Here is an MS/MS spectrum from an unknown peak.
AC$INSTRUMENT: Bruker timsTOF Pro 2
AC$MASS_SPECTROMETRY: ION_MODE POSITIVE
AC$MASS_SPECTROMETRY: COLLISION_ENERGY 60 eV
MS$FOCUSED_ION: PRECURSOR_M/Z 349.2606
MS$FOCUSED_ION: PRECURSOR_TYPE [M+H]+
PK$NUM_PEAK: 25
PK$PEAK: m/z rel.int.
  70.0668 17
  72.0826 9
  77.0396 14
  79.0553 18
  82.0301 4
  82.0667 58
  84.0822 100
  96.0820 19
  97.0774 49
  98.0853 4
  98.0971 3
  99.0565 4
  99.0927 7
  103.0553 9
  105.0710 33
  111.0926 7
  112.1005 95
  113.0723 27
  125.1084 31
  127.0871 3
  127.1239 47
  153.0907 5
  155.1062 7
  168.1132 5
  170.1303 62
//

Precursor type [M+H]+; M(neutral) = 349.2606 - 1.0073 = 348.2533 Da.
Note: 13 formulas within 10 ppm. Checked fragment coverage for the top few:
C16H33FN4O3 -1.0 ppm, 83%
C19H32N4O2 +2.3 ppm, 95%
C12H29FN10O +6.7 ppm, 87%
Formula C19H32N4O2 matches the most product ion signal (+2.3 ppm, 6 rings plus double bonds).
Fragment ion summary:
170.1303 C8H16N3O+, loss of C11H17NO
127.1239 C7H15N2+, loss of C12H18N2O2
125.1084 C7H13N2+, loss of C12H20N2O2
113.0723 C5H9N2O+, loss of C14H24N2O
112.1005 C6H12N2+, loss of C13H21N2O2
105.0710 C8H9+, loss of C11H24N4O2
97.0774 C5H9N2+, loss of C14H24N2O2
84.0822 C5H10N+, loss of C14H23N3O2
82.0667 C5H8N+, loss of C14H25N3O2
Conclusion: 1-[(1,4-dimethylpiperazin-2-yl)methyl]-3-({3-[(propan-2-yloxy)methyl]phenyl}methyl)urea, C19H32N4O2, CC(C)OCc1cccc(CNC(=O)NCC2CN(C)CCN2C)c1.
